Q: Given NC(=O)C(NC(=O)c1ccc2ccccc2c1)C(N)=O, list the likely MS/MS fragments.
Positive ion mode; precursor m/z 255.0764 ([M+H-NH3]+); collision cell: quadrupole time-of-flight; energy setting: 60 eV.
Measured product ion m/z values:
+++ (over 30%)	139.055 [C11H7+] / 127.055 [C10H7+]
++ (5 to 30%)	167.072 / 126.047 [C10H6+] / 77.039 [C6H5+]
+ (up to 5%)	166.066 [C12H8N+] / 141.070 / 129.070 [C10H9+] / 115.055 / 101.039
